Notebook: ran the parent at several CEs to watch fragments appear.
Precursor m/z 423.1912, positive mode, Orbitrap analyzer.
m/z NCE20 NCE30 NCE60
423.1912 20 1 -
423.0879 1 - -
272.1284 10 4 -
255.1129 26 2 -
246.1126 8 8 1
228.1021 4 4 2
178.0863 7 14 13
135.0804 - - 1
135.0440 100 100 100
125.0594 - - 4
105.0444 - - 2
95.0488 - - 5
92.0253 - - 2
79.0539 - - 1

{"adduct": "[M+H]+", "formula": "C24H26N2O5", "smiles": "COc1ccc(C(=O)N2CCn3cccc3C2c2cc(OC)c(OC)c(OC)c2)cc1"}
